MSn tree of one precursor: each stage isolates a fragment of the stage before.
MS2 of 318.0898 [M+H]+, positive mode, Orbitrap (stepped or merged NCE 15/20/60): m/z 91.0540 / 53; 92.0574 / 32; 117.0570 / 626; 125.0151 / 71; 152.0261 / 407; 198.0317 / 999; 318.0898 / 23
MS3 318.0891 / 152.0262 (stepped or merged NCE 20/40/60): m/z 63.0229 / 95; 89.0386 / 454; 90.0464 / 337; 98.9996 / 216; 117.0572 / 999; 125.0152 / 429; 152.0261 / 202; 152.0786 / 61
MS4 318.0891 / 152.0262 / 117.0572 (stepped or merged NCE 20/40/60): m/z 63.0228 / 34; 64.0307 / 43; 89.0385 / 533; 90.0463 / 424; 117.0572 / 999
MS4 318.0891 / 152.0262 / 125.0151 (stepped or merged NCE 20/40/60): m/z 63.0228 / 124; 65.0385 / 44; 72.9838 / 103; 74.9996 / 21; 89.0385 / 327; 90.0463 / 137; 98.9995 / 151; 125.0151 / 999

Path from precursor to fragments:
C17H17ClNO3+, minus C9H10O3 gives C8H7ClN+, minus Cl gives C8H7N+
C17H17ClNO3+, minus C9H10O3 gives C8H7ClN+, minus CHN gives C7H6Cl+
FORMULA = C17H16ClNO3
SMILES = Cc1c(Cl)cccc1NC(CC(=O)c1ccccc1)C(=O)O
